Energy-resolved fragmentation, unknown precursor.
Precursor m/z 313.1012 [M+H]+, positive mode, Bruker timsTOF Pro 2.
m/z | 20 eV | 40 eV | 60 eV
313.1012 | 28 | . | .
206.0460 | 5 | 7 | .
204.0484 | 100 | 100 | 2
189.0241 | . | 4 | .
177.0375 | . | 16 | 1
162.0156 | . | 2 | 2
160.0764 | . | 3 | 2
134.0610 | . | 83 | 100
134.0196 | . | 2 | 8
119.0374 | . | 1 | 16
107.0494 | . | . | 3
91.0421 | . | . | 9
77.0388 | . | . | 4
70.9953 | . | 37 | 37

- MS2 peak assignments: 204.0484 C11H10NOS+
- What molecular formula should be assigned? C17H16N2O2S
- Best-matching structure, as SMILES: COc1ccc(-c2nc(COc3ccc(C)cn3)cs2)cc1
